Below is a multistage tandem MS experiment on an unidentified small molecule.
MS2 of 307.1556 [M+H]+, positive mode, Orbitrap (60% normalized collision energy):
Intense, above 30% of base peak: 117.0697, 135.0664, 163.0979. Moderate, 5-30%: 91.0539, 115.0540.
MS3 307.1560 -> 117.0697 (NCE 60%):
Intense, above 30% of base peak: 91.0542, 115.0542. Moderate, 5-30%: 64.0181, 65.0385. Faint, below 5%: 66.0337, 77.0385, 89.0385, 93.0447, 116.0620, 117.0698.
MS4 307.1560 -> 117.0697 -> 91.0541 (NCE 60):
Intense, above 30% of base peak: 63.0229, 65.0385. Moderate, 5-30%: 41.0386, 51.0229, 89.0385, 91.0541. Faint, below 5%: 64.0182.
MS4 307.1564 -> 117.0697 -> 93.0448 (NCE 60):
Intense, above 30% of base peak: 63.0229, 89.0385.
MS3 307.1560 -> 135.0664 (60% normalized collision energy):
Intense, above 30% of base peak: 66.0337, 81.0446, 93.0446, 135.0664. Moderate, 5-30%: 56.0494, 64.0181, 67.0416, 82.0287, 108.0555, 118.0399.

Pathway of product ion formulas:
C18H19N4O+ -(C9H10N4O)-> C9H9+ -(C2H2)-> C7H7+
C18H19N4O+ -(C12H12O)-> C6H7N4+
Molecular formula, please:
C18H18N4O
Compound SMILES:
CCn1c(NC(=O)C2Cc3ccccc3C2)nc2cccnc21
